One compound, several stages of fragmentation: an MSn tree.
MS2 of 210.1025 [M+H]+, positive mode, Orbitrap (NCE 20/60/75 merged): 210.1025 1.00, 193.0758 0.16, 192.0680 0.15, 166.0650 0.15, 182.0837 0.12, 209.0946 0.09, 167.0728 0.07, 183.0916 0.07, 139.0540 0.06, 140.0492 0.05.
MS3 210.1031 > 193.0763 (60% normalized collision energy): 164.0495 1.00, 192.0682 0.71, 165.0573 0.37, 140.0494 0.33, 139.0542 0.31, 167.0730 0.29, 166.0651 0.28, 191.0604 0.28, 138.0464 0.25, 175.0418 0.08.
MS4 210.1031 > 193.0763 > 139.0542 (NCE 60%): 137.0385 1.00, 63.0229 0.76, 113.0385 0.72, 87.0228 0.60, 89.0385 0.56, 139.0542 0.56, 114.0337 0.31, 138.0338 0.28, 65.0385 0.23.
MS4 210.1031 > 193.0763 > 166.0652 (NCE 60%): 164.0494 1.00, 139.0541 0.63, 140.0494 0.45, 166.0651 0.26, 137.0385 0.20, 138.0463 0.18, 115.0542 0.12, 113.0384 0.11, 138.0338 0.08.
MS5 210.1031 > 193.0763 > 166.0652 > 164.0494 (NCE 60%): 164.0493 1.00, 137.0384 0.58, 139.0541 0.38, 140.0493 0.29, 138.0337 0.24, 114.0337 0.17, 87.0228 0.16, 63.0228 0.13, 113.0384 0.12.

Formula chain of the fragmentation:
C13H12N3+ -(H3N)-> C13H9N2+ -(C2H2N2)-> C11H7+
C13H12N3+ -(H3N)-> C13H9N2+ -(CHN)-> C12H8N+ -(H2)-> C12H6N+
{"formula": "C13H11N3", "class": "Organoheterocyclic compounds > Quinolines and derivatives > Benzoquinolines", "smiles": "Nc1ccc2cc3ccc(N)cc3nc2c1", "name": "Proflavine"}
